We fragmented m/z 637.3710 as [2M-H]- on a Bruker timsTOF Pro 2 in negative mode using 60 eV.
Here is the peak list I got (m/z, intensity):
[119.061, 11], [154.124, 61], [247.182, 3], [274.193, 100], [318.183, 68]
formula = C17H25N3O3
rdbe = 7
groups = carboxylic acid, amide, pyrazole
name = 4-(2-cyclopentyl-2-methylpropanamido)-4H,5H,6H,7H-pyrazolo[1,5-a]pyridine-2-carboxylic acid
smiles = C1CCn2nc(C(=O)O)cc2C1NC(=O)C(C)(C)C1CCCC1
